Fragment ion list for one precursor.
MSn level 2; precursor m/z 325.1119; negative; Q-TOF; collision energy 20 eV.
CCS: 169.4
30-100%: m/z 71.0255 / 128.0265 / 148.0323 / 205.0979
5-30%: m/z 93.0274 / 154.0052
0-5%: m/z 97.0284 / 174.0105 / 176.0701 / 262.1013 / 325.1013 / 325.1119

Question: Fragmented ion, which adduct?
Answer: [M-H]-
Question: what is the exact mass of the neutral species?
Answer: 326.1190
Question: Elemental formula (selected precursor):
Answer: C14H15F2N4O3-
Question: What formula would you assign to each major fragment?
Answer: 205.0979 C11H13N2O2-, 154.0052 C5HFN3O2-, 148.0323 C4H4F2N3O-, 128.0265 C4H3FN3O-, 71.0255 C2H3N2O-
Question: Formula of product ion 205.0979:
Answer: C11H13N2O2-
Question: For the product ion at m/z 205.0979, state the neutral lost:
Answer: C3H2F2N2O
Question: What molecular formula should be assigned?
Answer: C14H16F2N4O3
Question: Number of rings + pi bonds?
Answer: 8
Question: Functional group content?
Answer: methoxy, urea, benzene ring
Question: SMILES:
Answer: COc1cccc(CCNC(=O)NCc2nc(C(F)F)no2)c1
